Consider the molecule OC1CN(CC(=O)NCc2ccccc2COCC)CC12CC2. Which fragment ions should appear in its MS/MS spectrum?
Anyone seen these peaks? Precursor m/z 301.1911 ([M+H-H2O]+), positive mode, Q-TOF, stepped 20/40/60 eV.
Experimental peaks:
big peaks: 301.1909 [C18H25N2O2+]	105.0702 [C8H9+]	255.1493 [C16H19N2O+]	108.0813 [C7H10N+]	210.1287	79.0543 [C6H7+]
mid-size peaks: 77.0381 [C6H5+]	110.0961 [C7H12N+]	91.0541 [C7H7+]	118.0644 [C8H8N+]	93.0575 [C6H7N+]	227.1558 [C15H19N2+]	168.0808	129.0695 [C10H9+]	80.0490 [C5H6N+]	93.0697 [C7H9+]	81.0704 [C6H9+]	132.0808 [C9H10N+]	181.0887	208.1127
Ion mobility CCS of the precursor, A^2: 175.1
